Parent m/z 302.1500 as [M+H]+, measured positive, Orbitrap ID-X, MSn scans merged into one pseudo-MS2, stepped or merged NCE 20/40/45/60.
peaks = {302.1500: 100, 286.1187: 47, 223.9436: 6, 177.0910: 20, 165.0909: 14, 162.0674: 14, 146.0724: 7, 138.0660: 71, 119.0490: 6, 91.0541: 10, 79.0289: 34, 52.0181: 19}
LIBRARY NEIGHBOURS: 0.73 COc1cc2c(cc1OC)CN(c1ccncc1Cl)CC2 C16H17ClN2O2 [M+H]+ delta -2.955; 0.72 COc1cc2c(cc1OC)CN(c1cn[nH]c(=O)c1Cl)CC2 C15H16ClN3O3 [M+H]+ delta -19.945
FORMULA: C16H19N3O3
GROUPS: methoxy; benzene ring; pyrimidine
SMILES: COc1cc(N2CCc3cc(OC)c(OC)cc3C2)ncn1
